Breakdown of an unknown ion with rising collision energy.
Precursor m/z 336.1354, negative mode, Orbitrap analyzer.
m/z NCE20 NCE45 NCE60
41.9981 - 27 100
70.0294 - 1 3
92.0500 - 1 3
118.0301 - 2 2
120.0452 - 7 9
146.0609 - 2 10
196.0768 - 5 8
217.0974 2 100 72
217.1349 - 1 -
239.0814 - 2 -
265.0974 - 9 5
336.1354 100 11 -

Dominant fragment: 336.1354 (C19H18N3O3-) at low energy, 41.9981 (CNO-) at high energy.
ADDUCT	[M-H]-
FORMULA	C19H19N3O3
SMILES	O=C1CCN(C(=O)c2ccc(C(=O)Nc3ccccc3)cc2)CCN1
